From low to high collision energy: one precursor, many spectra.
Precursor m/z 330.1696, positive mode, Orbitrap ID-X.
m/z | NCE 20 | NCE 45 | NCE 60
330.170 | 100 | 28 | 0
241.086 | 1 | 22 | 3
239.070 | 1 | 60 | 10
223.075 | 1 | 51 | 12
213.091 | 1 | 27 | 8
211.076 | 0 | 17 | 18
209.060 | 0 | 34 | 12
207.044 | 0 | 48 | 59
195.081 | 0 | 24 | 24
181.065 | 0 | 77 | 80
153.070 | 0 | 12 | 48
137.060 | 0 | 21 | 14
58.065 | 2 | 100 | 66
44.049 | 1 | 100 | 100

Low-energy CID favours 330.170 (C19H24NO4+), whereas high-energy CID favours 44.049 (C2H6N+).
Anyone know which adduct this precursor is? [M+H]+
Give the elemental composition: C19H23NO4
What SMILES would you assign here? COC1=CC2C3Cc4ccc(OC)c(O)c4C2(CCN3C)CC1=O
Name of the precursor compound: Sinomenine
Reported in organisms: Sinomenium acutum, Stephania cephalantha
